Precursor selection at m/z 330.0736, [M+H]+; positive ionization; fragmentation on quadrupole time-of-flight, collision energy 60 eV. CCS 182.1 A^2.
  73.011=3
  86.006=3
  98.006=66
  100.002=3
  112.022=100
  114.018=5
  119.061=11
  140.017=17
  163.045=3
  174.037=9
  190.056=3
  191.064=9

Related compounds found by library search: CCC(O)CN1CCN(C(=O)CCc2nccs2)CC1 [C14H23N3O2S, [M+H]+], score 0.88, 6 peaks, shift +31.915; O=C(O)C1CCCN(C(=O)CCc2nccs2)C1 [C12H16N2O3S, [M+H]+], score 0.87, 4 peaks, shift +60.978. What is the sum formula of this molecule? C16H15N3OS2. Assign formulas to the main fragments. 191.064 C10H11N2S+; 174.037 C10H8NS+; 140.017 C6H6NOS+; 112.022 C5H6NS+; 98.006 C4H4NS+. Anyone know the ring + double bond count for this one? 11. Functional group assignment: amide; benzene ring; thiazole. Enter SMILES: Cc1csc(-c2ccc(NC(=O)CCc3nccs3)cc2)n1.
